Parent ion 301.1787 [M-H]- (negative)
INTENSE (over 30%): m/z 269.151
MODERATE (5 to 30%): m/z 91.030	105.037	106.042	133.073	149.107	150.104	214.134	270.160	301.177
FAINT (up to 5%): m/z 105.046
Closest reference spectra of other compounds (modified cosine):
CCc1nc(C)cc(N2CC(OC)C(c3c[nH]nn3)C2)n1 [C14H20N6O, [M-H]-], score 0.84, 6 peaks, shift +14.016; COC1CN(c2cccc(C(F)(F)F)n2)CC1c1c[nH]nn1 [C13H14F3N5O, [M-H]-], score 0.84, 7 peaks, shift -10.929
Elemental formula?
C15H22N6O
What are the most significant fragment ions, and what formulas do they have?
270.160 C14H18N6-; 269.151 C14H17N6-; 214.134 C13H16N3-; 150.104 C8H12N3-; 149.107 C9H13N2-; 106.042 C5H4N3-; 105.046 C6H5N2-; 91.030 C5H3N2-
Identify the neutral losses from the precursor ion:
CH4O (methanol) to 269.151
Deduced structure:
CCc1cc(CC)nc(N2CC(OC)C(c3c[nH]nn3)C2)n1
MS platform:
Bruker timsTOF Pro 2
Which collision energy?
40 eV
Collision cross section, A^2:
186.6
